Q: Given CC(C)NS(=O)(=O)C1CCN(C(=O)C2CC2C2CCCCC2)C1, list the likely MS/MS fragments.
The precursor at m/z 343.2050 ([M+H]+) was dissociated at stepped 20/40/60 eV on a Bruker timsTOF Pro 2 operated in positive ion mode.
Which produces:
strong (>30%): 193.1011 343.2060 91.0549 133.1017
medium (5-30%): 105.0703 81.0705 151.1120 79.0551 107.0861 67.0550 70.0658
weak (<5%): 77.0393 134.0275 151.0539 123.1170 85.0654 83.0497
